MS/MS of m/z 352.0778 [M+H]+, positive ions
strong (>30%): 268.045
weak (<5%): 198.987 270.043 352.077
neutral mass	351.0695
formula	C14H18BrN5O
fragments	268.045 C11H15BrN3+, 198.987 C7H8BrN2+
rdbe	8
groups	tertiary amine; pyridine; piperazine; aryl bromide
name	1-(3-bromopyridin-2-yl)-4-[1-(3-methyl-1,2,4-oxadiazol-5-yl)ethyl]piperazine
smiles	n1c(C)noc1C(C)N1CCN(c2ncccc2Br)CC1
instrument	Bruker timsTOF Pro 2
collision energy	20 eV
ccs	169.7
